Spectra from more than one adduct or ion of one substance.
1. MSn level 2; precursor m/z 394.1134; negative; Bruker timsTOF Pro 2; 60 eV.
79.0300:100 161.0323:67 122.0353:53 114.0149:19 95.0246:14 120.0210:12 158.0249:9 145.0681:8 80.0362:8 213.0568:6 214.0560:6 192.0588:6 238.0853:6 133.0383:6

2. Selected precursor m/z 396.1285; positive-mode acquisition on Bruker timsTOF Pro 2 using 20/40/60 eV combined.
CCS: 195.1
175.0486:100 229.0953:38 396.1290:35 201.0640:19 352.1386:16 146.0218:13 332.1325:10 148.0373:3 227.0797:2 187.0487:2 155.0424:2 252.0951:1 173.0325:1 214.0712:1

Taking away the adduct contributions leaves 395.1207 from 394.1134 as [M-H]-, 395.1212 from 396.1285 as [M+H]+.
Best-fit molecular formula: C17H16F3N5O3
Give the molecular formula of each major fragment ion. from the [M+H]+ precursor, 352.1386 C16H17F3N5O+; 229.0953 C11H12F3N2+; 201.0640 C9H8F3N2+; 175.0486 C7H6F3N2+; 146.0218 C6H3F3N+
Deduced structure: O=C(O)c1cnc(C(=O)NC2CCN(c3ccc(C(F)(F)F)cn3)CC2)cn1
